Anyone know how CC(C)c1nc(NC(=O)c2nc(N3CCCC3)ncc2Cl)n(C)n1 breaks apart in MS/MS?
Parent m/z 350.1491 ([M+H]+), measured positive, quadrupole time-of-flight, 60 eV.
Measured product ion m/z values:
(107.0479,0.04), (112.9906,0.11), (115.0061,0.11), (125.0464,0.06), (130.0172,0.06), (140.0015,0.11), (142.0171,1.00), (151.0621,0.45), (152.0695,0.38), (167.0933,0.71), (182.0489,0.16), (184.0644,0.09)
